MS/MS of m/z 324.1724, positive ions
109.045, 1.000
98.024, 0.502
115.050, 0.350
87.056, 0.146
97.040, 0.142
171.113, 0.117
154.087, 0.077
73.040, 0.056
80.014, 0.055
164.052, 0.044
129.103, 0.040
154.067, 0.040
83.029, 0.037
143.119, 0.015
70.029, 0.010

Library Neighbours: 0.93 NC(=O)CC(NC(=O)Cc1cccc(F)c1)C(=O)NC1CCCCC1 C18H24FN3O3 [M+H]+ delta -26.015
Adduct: [M+H]+
Formula: C16H22FN3O3
Smiles: CCC(C)NC(=O)C(CC(N)=O)NC(=O)Cc1cccc(F)c1
Name: N-(butan-2-yl)-2-[2-(3-fluorophenyl)acetamido]butanediamide
Instrument: Bruker timsTOF Pro 2
Collision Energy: 40 eV
Ccs: 175.3
